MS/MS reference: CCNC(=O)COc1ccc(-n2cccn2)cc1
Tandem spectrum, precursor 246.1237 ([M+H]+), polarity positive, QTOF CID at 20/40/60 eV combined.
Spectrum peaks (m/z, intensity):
• 104.0501 = 0.10 <C7H6N+>
• 116.0506 = 0.08 <C8H6N+>
• 118.0658 = 0.06 <C8H8N+>
• 131.0610 = 0.25 <C8H7N2+>
• 133.0531 = 0.09 <C8H7NO+>
• 134.0606 = 0.06 <C8H8NO+>
• 143.0610 = 0.07 <C9H7N2+>
• 145.0765 = 0.12 <C9H9N2+>
• 159.0557 = 0.16 <C9H7N2O+>
• 160.0639 = 0.58 <C9H8N2O+>
• 161.0715 = 0.36 <C9H9N2O+>
• 173.0718 = 0.65 <C10H9N2O+>
• 201.0668 = 0.31 <C11H9N2O2+>
• 246.1243 = 1.00 <C13H16N3O2+>
CCS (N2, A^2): 162.1
